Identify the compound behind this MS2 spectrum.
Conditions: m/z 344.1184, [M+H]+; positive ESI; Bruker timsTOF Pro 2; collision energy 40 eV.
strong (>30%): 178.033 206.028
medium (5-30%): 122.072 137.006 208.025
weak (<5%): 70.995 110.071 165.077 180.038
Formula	C16H17N5O2S
Smiles	Cc1ccc(-c2nc(C)c(C(=O)NCc3nnc4n3CCC4)s2)o1
